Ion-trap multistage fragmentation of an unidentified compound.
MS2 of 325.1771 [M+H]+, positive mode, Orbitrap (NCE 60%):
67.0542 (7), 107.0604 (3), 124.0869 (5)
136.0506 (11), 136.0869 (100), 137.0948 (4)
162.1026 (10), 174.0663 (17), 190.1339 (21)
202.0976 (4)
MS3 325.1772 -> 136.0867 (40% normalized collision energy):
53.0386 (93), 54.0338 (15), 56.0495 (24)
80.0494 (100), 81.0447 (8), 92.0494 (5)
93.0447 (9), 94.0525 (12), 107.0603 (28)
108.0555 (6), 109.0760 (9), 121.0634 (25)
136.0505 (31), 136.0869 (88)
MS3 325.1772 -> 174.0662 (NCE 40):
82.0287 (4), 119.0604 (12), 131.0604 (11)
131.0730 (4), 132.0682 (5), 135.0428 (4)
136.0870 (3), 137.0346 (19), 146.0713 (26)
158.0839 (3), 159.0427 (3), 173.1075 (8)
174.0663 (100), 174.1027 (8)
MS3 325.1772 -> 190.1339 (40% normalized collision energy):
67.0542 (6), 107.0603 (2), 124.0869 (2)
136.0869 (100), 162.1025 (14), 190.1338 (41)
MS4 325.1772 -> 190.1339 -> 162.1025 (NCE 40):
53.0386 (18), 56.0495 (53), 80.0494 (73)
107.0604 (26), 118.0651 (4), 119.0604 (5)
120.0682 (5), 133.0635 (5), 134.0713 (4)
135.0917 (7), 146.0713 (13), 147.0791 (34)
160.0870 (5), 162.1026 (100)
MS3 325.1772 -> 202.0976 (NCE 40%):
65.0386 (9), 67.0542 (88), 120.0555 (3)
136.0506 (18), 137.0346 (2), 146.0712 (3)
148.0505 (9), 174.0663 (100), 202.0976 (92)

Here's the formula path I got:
C17H21N6O+ -(C10H11N3O)-> C7H10N3+
C17H21N6O+ -(C8H13N3)-> C9H8N3O+
C17H21N6O+ -(C6H5N3O)-> C11H16N3+ -(C2H4)-> C9H12N3+
C17H21N6O+ -(C6H9N3)-> C11H12N3O+
formula: C17H20N6O
name: 3-[1-(6-ethylpyrimidin-4-yl)piperidin-4-yl]-1H,2H,3H-imidazo[4,5-b]pyridin-2-one
smiles: CCc1cc(N2CCC(n3c(=O)[nH]c4cccnc43)CC2)ncn1
